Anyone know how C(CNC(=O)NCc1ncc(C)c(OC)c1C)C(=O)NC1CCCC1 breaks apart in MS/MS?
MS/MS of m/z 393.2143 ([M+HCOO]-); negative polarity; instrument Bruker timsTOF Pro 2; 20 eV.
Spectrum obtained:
strong (>30%): 138.092 [C8H12NO-] 208.109 [C10H14N3O2-] 347.208 [C18H27N4O3-]
medium (5-30%): 155.119 [C8H15N2O-] 393.215
weak (<5%): 181.098 [C9H13N2O2-] 348.206
Collision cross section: 195.5
